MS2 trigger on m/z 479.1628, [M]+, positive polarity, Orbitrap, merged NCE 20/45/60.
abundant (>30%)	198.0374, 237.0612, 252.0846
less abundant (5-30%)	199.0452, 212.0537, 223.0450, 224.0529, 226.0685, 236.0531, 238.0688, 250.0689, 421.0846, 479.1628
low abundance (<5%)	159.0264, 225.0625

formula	C30H27N2S2+
smiles	CCN1C(=CC(C)=Cc2sc3ccc4ccccc4c3[n+]2CC)Sc2ccc3ccccc3c21
